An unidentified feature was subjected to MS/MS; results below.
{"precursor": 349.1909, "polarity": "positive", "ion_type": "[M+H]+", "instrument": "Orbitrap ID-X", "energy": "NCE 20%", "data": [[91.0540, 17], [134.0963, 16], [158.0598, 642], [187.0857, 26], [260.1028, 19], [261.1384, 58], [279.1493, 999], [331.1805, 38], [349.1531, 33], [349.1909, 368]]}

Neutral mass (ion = [M+H]+): 349.1909 - 1.0073 = 348.1836 Da.
The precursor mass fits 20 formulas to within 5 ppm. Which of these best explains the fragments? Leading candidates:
C22H24N2O2 -0.4 ppm, 98%
C9H23F3N8O3 -2.6 ppm, 94%
C15H21FN8O +4.0 ppm, 97%
Given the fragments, C22H24N2O2 is the most plausible formula (-0.4 ppm; RDBE 12).
Annotated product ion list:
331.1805 C22H23N2O+, loss of water (H2O)
279.1493 C18H19N2O+, loss of C4H6O
261.1384 C18H17N2+, loss of C4H8O2
158.0598 C10H8NO+, loss of C12H17NO
Structure: CCCC(=O)N(Cc1cc2ccccc2[nH]c1=O)c1ccc(C)c(C)c1 (C22H24N2O2).
Heads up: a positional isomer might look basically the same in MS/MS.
